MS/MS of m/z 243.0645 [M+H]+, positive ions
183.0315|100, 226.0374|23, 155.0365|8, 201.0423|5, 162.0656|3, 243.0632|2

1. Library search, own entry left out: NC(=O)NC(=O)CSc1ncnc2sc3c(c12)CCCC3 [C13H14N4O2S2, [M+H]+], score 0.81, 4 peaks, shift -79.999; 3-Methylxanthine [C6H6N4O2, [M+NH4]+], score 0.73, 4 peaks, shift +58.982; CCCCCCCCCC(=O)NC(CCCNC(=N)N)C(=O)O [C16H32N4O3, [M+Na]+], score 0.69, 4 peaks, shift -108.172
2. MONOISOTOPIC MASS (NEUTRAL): 242.0571
3. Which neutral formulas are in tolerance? C9H11ClN4O2 (+0.7 ppm), C9H10F4O3 (+2.5 ppm), C9H19ClOS2 (+2.6 ppm), C8H19O2PS2 (+3.4 ppm), C7H7FN6O3 (+3.5 ppm); 12 CHNOPSFCl formulas within 5 ppm
4. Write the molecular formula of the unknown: C9H11ClN4O2
5. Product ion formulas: 226.0374 C9H9ClN3O2+, 201.0423 C8H10ClN2O2+, 183.0315 C8H8ClN2O+, 162.0656 C8H8N3O+
6. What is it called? Tipiracil
7. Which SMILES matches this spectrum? N=C1CCCN1Cc1nc(O)nc(O)c1Cl
8. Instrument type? Orbitrap ID-X
9. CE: NCE 30
